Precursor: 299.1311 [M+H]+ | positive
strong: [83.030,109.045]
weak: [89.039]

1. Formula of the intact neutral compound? C16H15FN4O
2. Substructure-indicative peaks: 109.045 = fluorobenzyl
3. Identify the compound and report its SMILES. Cc1noc2ncnc(N(Cc3ccccc3F)C3CC3)c12
4. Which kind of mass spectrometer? Bruker timsTOF Pro 2
5. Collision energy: 60 eV
6. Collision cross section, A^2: 164.3
